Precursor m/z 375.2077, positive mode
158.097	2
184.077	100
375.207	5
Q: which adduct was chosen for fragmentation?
[M+H]+
Neutral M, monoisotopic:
374.1994
Formula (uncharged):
C24H26N2O2
Identify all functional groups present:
amide; benzene ring
Elucidated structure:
Cn1c(C(=O)NCC2(c3ccccc3)CCOCC2)ccc1-c1ccccc1
Instrument:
Bruker timsTOF Pro 2
Energy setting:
20 eV
Collision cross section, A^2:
195.6
